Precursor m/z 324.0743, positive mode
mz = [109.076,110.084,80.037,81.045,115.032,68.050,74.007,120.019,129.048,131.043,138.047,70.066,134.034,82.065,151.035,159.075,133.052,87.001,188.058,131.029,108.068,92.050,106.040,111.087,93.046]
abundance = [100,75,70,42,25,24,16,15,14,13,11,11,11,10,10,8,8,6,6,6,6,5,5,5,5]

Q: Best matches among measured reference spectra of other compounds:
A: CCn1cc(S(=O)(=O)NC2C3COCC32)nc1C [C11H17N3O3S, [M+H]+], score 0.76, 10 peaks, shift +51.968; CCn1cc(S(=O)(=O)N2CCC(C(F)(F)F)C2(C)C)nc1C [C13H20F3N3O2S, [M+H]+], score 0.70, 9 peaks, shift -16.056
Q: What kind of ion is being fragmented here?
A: [M+H]+
Q: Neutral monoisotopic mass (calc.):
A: 323.0664
Q: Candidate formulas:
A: C10H12F3N5O2S (+2.0 ppm), C8H14F4N3O4P (+3.8 ppm), C12H13N5O4S (-5.6 ppm); 74 CHNOPSFCl formulas within 10 ppm
Q: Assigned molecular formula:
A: C10H12F3N5O2S
Q: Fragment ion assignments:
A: 129.048 C5H9N2S+; 115.032 C4H7N2S+; 109.076 C6H9N2+; 80.037 C4H4N2+
Q: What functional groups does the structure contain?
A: sulfonamide; imidazole; pyrazole; trifluoromethyl
Q: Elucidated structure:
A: CCn1cc(S(=O)(=O)Nc2c[nH]nc2C(F)(F)F)nc1C
Q: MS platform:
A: Bruker timsTOF Pro 2
Q: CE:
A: 60 eV
Q: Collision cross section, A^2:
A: 163.3
